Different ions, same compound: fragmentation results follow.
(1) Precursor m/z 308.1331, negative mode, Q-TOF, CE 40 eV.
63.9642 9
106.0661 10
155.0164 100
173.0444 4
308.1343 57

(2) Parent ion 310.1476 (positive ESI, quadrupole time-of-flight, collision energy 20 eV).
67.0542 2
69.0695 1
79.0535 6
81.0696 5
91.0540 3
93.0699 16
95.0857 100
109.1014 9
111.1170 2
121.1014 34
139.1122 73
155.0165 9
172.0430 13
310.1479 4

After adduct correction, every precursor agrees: 309.1404 from 308.1331 as [M-H]-, 309.1403 from 310.1476 as [M+H]+.
- Neutral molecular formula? C16H23NO3S
- Can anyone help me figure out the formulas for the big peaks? from the [M+H]+ precursor, 172.0430 C7H10NO2S+; 139.1122 C9H15O+; 121.1014 C9H13+; 95.0857 C7H11+; 93.0699 C7H9+
- What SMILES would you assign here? Cc1cccc(S(=O)(=O)NC2CCCC23CCOCC3)c1
- Name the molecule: 3-methyl-N-{8-oxaspiro[4.5]decan-1-yl}benzene-1-sulfonamide
